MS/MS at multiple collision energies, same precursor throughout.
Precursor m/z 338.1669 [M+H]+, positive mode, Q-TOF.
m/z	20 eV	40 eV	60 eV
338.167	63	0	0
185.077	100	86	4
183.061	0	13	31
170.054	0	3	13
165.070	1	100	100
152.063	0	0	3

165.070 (C10H10FO+) becomes the base peak at high energy, while 185.077 (C13H10F+) holds that role at low energy.
FRAGMENTS: 185.077 C13H10F+, 183.061 C13H8F+, 165.070 C10H10FO+
FORMULA: C20H20FN3O
SMILES: Cn1cc(CCC(=O)NC(c2ccccc2)c2cccc(F)c2)cn1
